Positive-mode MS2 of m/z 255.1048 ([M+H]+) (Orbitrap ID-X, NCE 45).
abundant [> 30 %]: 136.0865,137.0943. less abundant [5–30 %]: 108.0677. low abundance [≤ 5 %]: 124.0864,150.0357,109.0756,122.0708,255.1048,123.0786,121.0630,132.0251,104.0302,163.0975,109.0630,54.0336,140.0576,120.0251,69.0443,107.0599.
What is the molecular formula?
C11H12F2N4O
Structure, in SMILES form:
n1oc(C(F)F)cc1CNc1cc(CC)ncn1
